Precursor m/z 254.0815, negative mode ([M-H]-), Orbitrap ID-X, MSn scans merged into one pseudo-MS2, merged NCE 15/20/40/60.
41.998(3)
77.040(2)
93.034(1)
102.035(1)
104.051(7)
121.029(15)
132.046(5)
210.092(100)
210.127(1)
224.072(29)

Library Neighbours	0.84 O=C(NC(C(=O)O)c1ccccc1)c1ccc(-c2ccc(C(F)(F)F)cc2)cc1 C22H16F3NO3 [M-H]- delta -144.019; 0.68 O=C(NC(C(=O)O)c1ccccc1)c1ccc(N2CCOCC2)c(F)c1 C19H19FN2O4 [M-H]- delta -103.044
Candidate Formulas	C13H15F2NS (-2.2 ppm), C10H22ClNS2 (+2.2 ppm), C15H13NO3 (-3.0 ppm), C6H15FN5O3P (-3.4 ppm), C7H15ClFN5O2 (-4.1 ppm); 11 CHNOPSFCl formulas within 5 ppm
Formula	C15H13NO3
Fragments	210.092 C14H12NO-, 132.046 C8H6NO-, 104.051 C7H6N-
Diagnostic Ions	41.998 = cyanate
Smiles	C(=O)(NC(C(=O)O)c1ccccc1)c1ccccc1
